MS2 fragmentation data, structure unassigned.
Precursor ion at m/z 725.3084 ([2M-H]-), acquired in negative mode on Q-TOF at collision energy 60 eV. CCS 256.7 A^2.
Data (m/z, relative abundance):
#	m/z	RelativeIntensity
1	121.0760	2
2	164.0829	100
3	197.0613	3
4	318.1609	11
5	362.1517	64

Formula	C21H21N3O3
Name	(3S)-3-(naphthalen-2-yl)-3-({4H,5H,6H,7H-pyrazolo[1,5-a]pyridin-3-yl}formamido)propanoic acid
Smiles	O=C(O)CC(NC(=O)c1cnn2c1CCCC2)c1ccc2ccccc2c1
